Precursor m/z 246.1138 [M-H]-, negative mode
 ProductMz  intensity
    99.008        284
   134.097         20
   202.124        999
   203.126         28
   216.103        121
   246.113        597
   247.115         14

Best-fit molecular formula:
C14H17NO3
Main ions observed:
216.103 C13H14NO2-; 202.124 C13H16NO-; 99.008 C4H3O3-
Structural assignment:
OC(=O)C1CC(=O)N(c2ccc(CCC)cc2)C1
Name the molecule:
5-oxo-1-(4-propylphenyl)pyrrolidine-3-carboxylic acid
Instrument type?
Bruker timsTOF Pro 2
Energy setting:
20 eV
CCS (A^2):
168.9
